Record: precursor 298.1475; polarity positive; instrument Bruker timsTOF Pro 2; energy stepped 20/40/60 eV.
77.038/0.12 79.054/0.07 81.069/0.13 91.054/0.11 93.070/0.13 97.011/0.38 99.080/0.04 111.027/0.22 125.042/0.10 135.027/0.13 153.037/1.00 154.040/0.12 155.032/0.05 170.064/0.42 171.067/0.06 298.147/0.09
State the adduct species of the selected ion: [M+H]+
What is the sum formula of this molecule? C15H23NO3S
What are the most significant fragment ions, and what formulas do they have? 170.064 C8H12NOS+; 153.037 C8H9OS+; 135.027 C8H7S+; 111.027 C6H7S+; 97.011 C5H5S+; 93.070 C7H9+; 81.069 C6H9+; 77.038 C6H5+
Substructures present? amide, alcohol, thiophene
Assigned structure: O=C(CCCc1cccs1)NC1(CCO)CCOCC1
